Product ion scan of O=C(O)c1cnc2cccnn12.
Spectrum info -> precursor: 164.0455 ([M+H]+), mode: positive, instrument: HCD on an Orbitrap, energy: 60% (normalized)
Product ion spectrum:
Major [> 30 %]: [42.0337 93.0444 97.0393 120.0553 [C6H6N3+]]
Moderate [5–30 %]: [52.0179 56.0492 66.0335 79.0287 91.0287]
Minor [≤ 5 %]: [41.0385 53.0132 64.0178 69.0443 80.0365]
